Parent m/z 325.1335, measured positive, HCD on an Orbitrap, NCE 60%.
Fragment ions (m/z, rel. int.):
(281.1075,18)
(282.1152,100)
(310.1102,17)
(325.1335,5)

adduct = [M+H]+
formula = C22H16N2O
smiles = COc1ccc2[nH]c3c(-c4cccc5ccccc45)nccc3c2c1
